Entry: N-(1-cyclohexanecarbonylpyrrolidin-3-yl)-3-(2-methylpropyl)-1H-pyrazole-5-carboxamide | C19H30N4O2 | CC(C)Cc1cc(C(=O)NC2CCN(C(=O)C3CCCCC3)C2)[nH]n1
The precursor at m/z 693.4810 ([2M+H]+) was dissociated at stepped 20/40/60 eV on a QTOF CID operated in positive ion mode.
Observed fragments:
INTENSE [30-100%] | 347.245 [C19H31N4O2+]
MODERATE [5-30%] | 237.172 [C12H21N4O+]
CCS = 272.5
